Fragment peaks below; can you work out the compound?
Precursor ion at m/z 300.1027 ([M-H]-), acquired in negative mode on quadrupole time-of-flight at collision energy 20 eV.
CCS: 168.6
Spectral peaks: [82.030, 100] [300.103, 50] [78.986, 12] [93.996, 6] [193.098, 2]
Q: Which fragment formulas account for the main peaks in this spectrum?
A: 93.996 CH4NO2S-; 82.030 C4H4NO-; 78.986 CH3O2S-
Q: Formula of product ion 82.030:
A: C4H4NO-
Q: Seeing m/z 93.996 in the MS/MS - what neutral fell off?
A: C11H14N2O2
Q: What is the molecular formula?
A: C12H19N3O4S
Q: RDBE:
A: 5
Q: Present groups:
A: amide, sulfonamide, piperidine
Q: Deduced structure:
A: Cc1cc(C(=O)N2CCCCC2CNS(C)(=O)=O)no1
